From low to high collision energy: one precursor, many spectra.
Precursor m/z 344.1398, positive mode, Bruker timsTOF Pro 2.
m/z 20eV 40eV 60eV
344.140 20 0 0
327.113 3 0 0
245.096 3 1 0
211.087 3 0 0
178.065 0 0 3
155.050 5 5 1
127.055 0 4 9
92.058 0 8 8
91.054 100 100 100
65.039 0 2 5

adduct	[M+H]+
fragments	91.054 C7H7+
formula	C21H17N3O2
smiles	O=C(Cc1noc(-c2cccc3ccccc23)n1)NCc1ccccc1
